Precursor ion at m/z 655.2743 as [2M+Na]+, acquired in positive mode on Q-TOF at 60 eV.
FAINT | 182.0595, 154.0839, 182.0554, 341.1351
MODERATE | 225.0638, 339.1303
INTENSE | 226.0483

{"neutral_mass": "316.1423", "precursor_ion": "C34H40N4NaO8+", "fragments": "226.0483 C11H9NNaO3+, 225.0638 C11H10N2NaO2+", "formula": "C17H20N2O4", "rdbe": "9", "name": "2-methyl-2-[2-(2-phenyl-1,3-oxazol-4-yl)acetamido]pentanoic acid", "smiles": "CCCC(C)(NC(=O)Cc1coc(-c2ccccc2)n1)C(=O)O"}
